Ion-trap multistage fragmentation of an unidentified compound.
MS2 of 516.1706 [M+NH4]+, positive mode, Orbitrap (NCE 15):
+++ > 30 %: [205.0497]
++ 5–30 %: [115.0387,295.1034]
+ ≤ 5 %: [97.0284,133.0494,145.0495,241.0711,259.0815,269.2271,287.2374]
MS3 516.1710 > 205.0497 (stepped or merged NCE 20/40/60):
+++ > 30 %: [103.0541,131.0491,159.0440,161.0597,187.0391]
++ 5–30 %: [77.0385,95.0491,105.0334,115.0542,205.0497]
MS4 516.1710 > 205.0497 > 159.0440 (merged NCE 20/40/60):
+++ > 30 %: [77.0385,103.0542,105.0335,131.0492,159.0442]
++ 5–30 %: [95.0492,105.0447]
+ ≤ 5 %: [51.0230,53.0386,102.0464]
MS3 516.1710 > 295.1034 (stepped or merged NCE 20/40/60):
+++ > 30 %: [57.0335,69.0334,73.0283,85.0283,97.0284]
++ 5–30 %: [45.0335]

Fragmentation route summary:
C22H30NO13+ -(C11H21NO9)-> C11H9O4+ -(CH2O2)-> C10H7O2+
C22H30NO13+ -(C11H11NO4)-> C11H19O9+
formula: C22H26O13
class: Organic oxygen compounds > Organooxygen compounds > Carbohydrates and carbohydrate conjugates
smiles: O=C(O)c1cc(OC2OC(COC3OCC(O)C(O)C3O)C(O)C(O)C2O)c2ccccc2c1O
